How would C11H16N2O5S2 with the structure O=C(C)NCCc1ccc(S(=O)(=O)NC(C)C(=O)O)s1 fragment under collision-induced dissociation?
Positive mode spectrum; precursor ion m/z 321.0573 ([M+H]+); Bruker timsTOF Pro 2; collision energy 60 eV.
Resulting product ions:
77.039 999
124.019 736
98.015 641
91.041 633
126.038 587
111.050 577
93.060 556
135.044 549
